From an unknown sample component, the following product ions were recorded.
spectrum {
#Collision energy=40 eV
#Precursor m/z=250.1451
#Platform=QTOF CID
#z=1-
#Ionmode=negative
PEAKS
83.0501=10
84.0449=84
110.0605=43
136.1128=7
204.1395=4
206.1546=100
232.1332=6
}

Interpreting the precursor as [M-H]- gives M = 250.1451 + 1.0073, i.e. 251.1524 Da.
We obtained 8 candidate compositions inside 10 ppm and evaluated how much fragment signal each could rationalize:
C14H21NO3 +0.9 ppm, 100%
C8H22N5O2P +5.0 ppm, 100%
C7H18FN7O2 +7.1 ppm, 98%
Result: C14H21NO3 (+0.9 ppm, RDBE 5). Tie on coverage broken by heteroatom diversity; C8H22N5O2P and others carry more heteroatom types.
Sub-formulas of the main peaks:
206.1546 C13H20NO-, loss of carbon dioxide (CO2)
136.1128 C9H14N-, loss of C5H6O3
110.0605 C6H8NO-, loss of C8H12O2
84.0449 C4H6NO-, loss of C10H14O2
83.0501 C5H7O-, loss of C9H13NO2
Substructures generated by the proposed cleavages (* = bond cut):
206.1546 *C1CC1C(=O)NC1CCCC(C2CC2)C1
136.1128 *NC1CCCC(C2CC2)C1
84.0449 *NC(=O)C1CC1*
Formula C14H21NO3 - structure O=C(O)C1CC1C(=O)NC1CCCC(C2CC2)C1.
